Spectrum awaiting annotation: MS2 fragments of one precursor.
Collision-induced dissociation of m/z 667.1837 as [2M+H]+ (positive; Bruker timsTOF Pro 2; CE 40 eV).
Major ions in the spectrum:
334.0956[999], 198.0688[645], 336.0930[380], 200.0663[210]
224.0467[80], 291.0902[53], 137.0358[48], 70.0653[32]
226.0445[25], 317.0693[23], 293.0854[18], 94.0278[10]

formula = C16H16ClN3O3
rdbe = 10
groups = amide, benzene ring, pyrrolidine, aryl chloride
smiles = NC(=O)c1c[nH]c(C(=O)N2CCC(Oc3cccc(Cl)c3)C2)c1
